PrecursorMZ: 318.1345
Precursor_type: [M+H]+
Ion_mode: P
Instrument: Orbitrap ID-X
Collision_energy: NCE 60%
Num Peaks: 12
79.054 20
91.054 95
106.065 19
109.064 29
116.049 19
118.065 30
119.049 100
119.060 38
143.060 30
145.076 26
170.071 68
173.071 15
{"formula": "C18H15N5O", "smiles": "Cc1ccc(-c2oncc2-c2nnnn2-c2ccc(C)cc2)cc1"}
